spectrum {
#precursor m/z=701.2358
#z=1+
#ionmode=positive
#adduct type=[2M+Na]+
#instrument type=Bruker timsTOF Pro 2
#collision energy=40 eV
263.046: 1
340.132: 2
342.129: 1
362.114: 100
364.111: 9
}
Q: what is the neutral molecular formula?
C17H22ClNO4
What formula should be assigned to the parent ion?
C34H44Cl2N2NaO8+
